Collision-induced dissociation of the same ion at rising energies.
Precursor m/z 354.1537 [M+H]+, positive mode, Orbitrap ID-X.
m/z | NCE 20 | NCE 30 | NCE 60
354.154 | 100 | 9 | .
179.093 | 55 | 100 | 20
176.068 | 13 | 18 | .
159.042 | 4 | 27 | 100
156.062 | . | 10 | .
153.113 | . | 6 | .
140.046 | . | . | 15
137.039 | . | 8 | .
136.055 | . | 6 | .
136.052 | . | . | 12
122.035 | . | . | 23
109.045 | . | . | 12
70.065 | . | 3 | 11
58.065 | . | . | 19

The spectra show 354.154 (C16H19F3N5O+) as the strongest signal at low energy, with 159.042 (C8H6F3+) taking its place at high energy.
1. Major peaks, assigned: 179.093 C8H11N4O+; 176.068 C8H9F3N+; 159.042 C8H6F3+; 122.035 C5H4N3O+; 109.045 C7H6F+; 70.065 C4H8N+; 58.065 C3H8N+
2. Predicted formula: C16H18F3N5O
3. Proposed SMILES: CN1CCn2nc(NC(=O)NCc3ccccc3C(F)(F)F)cc2C1
